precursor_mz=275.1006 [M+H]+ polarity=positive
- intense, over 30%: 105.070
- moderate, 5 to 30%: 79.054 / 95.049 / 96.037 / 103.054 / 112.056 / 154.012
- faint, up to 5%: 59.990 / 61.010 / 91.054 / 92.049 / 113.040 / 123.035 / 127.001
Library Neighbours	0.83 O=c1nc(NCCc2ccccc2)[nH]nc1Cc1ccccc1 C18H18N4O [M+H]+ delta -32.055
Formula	C15H15FN2S
Precursor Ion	C15H16FN2S+
Fragments	154.012 C7H5FNS+; 112.056 C6H7FN+; 105.070 C8H9+; 103.054 C8H7+; 96.037 C6H5F+; 92.049 C6H6N+; 79.054 C6H7+; 59.990 CH2NS+
Smiles	CC(NC(=S)Nc1ccc(F)cc1)c1ccccc1
Name	N-(4-fluorophenyl)-N'-(1-phenylethyl)thiourea
Instrument	Orbitrap ID-X
Collision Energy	NCE 60%
